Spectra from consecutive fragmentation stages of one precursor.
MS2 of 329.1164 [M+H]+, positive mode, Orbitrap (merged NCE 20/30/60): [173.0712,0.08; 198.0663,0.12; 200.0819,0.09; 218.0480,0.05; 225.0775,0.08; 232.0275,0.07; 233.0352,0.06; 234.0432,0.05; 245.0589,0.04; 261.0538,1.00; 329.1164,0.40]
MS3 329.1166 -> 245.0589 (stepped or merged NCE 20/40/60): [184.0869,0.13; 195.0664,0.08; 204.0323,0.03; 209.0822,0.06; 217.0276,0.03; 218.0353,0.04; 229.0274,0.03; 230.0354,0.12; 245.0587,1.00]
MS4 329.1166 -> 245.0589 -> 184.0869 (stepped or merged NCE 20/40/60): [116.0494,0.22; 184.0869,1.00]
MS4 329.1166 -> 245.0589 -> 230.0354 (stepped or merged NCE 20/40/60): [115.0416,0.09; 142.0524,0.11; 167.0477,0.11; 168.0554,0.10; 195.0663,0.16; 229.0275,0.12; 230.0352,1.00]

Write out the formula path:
C17H18ClN4O+ -(C5H8O)-> C12H10ClN4+ -(CClN)-> C11H10N3+
C17H18ClN4O+ -(C5H8O)-> C12H10ClN4+ -(CH3)-> C11H7ClN4+
- Proposed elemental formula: C17H17ClN4O
- Name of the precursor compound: 2-chloro-11-cyclopentyl-5-methyl-5H-benzo[e]pyrimido[5,4-b][1,4]diazepin-6(11H)-one
- Which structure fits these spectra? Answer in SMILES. CN1C(=O)c2ccccc2N(C2CCCC2)c2nc(Cl)ncc21
